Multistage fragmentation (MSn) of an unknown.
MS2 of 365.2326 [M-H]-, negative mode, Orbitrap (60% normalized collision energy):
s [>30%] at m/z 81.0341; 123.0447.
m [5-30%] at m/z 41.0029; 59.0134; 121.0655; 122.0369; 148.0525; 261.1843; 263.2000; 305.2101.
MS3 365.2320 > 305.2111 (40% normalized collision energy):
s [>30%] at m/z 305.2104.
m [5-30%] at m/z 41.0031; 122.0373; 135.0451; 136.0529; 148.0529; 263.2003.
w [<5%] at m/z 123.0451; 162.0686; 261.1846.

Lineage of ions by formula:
C21H33O5- -(C2H4O2)-> C19H29O3-
Formula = C21H34O5
Smiles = CC(=O)OC(CCCCCCCCCC(C)O)Cc1cc(O)cc(O)c1
